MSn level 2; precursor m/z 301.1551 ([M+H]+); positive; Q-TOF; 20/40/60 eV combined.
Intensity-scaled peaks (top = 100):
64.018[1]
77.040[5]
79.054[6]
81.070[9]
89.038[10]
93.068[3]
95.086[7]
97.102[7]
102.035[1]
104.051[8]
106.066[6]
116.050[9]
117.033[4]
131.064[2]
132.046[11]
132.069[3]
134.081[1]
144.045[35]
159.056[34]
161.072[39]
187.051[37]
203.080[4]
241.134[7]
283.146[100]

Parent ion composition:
C17H21N2O3+
Major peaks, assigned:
283.146 C17H19N2O2+; 187.051 C10H7N2O2+; 161.072 C9H9N2O+; 159.056 C9H7N2O+; 144.045 C9H6NO+
Identify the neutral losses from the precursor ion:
H2O (water) to 283.146
What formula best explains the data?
C17H20N2O3
Write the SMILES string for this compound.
n1ccoc1-c1cccc(NC(=O)CC2(O)CCCCC2)c1
